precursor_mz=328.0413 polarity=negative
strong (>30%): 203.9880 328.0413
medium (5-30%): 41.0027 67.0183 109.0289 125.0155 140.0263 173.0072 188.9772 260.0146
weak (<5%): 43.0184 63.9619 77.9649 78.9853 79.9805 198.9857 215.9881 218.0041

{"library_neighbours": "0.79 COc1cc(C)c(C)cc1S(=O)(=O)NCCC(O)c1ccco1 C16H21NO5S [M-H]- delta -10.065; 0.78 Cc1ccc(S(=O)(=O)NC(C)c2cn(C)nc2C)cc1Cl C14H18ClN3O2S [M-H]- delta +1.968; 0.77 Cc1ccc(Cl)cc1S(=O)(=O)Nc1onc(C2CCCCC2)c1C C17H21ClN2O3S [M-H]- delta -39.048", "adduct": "[M-H]-", "neutral_mass": "329.0489", "formula": "C14H16ClNO4S", "fragments": "260.0146 C10H11ClNO3S-, 109.0289 C6H5O2-, 67.0183 C4H3O-", "smiles": "Cc1c(Cl)cccc1S(=O)(=O)NCCC(O)c1ccco1", "instrument": "Orbitrap ID-X", "collision_energy": "merged NCE 20/45/60"}
